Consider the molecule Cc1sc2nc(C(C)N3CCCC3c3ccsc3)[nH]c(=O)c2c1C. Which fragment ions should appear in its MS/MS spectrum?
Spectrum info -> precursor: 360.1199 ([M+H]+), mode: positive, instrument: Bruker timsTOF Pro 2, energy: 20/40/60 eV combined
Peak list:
97.0111; 5 | 99.0266; 2 | 126.0380; 10 | 137.0427; 17 | 154.0330; 20 | 163.0331; 2 | 164.0537; 4 | 180.0850; 30 | 181.0439; 2 | 189.0491; 9 | 207.0599; 100 | 360.1205; 68
Ion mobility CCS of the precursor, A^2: 182.9
